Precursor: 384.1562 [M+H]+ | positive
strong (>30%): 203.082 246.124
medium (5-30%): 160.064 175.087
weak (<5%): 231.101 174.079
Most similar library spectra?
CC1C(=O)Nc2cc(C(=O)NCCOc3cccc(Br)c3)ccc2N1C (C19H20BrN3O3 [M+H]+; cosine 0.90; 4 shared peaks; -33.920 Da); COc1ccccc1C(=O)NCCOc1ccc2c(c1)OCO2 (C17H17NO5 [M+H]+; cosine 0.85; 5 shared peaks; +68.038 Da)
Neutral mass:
383.1481
Give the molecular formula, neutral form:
C20H21N3O5
PRECURSOR_FORMULA:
C20H22N3O5+
What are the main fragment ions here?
246.124 C13H16N3O2+; 203.082 C11H11N2O2+; 175.087 C10H11N2O+; 160.064 C9H8N2O+
Identify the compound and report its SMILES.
CC1C(=O)Nc2cc(C(=O)NCCOc3ccc4c(c3)OCO4)ccc2N1C
MS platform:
Bruker timsTOF Pro 2
Collision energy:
40 eV
Collision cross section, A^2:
199.9
